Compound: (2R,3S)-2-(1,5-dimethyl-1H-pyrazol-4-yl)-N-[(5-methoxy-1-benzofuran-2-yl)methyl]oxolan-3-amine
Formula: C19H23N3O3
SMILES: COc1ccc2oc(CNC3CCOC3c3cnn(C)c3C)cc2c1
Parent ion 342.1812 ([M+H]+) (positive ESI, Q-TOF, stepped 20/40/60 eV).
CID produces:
342.1818 154 "C19H24N3O3+" / 257.1288 68 / 161.0608 999 "C10H9O2+" / 146.0372 90 / 118.0421 149 /
109.0768 234 "C6H9N2+"
